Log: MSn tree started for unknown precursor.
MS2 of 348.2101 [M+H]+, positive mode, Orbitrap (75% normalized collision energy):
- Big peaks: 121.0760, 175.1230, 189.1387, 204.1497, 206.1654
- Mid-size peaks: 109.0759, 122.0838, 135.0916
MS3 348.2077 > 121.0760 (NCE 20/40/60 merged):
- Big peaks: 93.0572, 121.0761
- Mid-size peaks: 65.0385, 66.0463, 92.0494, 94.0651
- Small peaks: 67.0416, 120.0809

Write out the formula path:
C19H30N3OS+ -(C12H21NOS)-> C7H9N2+
formula: C19H29N3OS
smiles: Cc1cc(N2CCC(CNC(=O)CSC3CCCC3)CC2)ccn1
